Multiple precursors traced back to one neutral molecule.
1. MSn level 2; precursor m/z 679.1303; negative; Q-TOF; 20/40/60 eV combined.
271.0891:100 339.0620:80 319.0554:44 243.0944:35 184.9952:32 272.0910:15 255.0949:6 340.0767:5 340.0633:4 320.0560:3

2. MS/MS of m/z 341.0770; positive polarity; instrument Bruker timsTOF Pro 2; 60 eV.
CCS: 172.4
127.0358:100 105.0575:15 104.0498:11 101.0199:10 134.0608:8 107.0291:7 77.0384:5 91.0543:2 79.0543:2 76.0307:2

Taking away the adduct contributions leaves 340.0688 from 679.1303 as [2M-H]-; 340.0697 from 341.0770 as [M+H]+.
FORMULA: C15H14F2N2O3S
FRAGMENTS: from the [2M-H]- precursor, 339.0620 C15H13F2N2O3S-
SMILES: NC(=O)c1cccc(CNS(=O)(=O)Cc2c(F)cccc2F)c1
